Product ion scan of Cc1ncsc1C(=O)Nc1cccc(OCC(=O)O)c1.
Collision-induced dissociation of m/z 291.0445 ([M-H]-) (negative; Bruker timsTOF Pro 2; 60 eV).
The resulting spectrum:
mass | 70.996 | 134.025 | 98.006 | 91.019 | 98.012
Relative | 1.00 | 0.55 | 0.08 | 0.07 | 0.02
ion | - | C7H4NO2- | C4H4NS- | C6H3O- | -
CCS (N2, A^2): 166.9
